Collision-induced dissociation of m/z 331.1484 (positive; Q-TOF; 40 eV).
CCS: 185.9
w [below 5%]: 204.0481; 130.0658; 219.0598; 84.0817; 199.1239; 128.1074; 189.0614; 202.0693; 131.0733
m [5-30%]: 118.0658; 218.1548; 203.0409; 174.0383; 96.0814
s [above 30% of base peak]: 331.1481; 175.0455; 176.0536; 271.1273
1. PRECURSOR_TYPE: [M+H]+
2. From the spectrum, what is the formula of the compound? C18H22N2O2S
3. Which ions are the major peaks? 271.1273 C16H19N2S+, 203.0409 C11H9NOS+, 176.0536 C10H10NS+, 175.0455 C10H9NS+, 174.0383 C10H8NS+
4. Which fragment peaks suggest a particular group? 84.0817 = tetrahydropyridinium (piperidine type)
5. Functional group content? amide; methoxy; pyridine; piperidine; thiophene
6. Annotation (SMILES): O(C)CC1CCCCN1C(=O)c1ccc(-c2ccncc2C)s1
